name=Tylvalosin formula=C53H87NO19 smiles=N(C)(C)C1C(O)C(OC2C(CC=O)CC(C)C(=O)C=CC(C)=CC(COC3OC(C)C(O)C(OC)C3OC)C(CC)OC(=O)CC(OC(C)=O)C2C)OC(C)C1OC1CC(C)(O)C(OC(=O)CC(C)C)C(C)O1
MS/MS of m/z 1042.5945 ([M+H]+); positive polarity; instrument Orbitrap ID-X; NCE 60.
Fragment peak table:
- Strong, > 30 %: 83.0490 [C5H7O+]	109.0647 [C7H9O+]
- Medium, 5–30 %: 57.0697 [C4H9+]	73.0520	79.0540 [C6H7+]	81.0697 [C6H9+]	85.0647 [C5H9O+]	88.0755 [C4H10NO+]
